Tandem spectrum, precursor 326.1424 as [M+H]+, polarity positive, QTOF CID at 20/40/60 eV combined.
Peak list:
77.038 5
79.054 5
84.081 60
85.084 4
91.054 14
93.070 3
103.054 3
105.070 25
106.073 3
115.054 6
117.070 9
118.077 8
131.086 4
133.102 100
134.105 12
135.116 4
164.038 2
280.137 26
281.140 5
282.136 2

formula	C16H23NO4S
smiles	Cc1cc(C)c(C)c(S(=O)(=O)N2CCCCC2C(=O)O)c1C
